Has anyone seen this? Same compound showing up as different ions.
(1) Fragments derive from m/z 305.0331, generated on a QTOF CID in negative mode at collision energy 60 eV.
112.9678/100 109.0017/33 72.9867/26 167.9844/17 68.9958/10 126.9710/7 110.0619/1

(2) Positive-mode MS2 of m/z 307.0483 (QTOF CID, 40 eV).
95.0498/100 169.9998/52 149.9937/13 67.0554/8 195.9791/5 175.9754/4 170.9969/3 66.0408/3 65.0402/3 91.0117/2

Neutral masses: 306.0404 from 305.0331 as [M-H]-; 306.0410 from 307.0483 as [M+H]+.
Question: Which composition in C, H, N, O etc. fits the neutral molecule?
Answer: C10H9F3N4O2S
Question: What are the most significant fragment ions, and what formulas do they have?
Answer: from the [M-H]- precursor, 167.9844 C3HF3N3S-, 68.9958 CF3-
Question: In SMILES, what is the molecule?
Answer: CC(NC(=O)Nc1nnc(C(F)(F)F)s1)c1ccco1
